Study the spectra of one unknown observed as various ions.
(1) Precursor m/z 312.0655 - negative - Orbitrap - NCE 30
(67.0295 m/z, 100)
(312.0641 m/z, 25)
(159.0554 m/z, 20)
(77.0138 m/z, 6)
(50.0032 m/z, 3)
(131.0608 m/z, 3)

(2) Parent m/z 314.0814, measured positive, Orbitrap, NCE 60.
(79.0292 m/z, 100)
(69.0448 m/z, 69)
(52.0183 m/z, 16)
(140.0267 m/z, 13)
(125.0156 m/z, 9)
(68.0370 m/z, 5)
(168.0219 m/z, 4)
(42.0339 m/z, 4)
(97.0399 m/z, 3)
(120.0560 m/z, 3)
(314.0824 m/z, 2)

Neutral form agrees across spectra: 313.0728 from 312.0655 as [M-H]-; 313.0741 from 314.0814 as [M+H]+.
FORMULA: C15H12ClN5O
FRAGMENTS: from the [M-H]- precursor, 67.0295 C3H3N2-, 50.0032 C3N-
SMILES: c1cncn1-c1ccc(C(=O)Nc2cccc(Cl)c2C)nn1
